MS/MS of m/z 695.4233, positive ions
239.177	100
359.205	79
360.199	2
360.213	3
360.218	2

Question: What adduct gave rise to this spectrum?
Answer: [2M+Na]+
Question: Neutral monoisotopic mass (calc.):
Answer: 336.2161
Question: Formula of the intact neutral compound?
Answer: C17H28N4O3
Question: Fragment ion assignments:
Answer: 359.205 C17H28N4NaO3+
Question: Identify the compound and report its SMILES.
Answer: CCc1nc(CN2CCCC(NC(=O)CC3(O)CCCC3)C2)no1
Question: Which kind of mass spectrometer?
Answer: Bruker timsTOF Pro 2
Question: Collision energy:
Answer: 40 eV
Question: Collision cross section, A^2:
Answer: 268.5
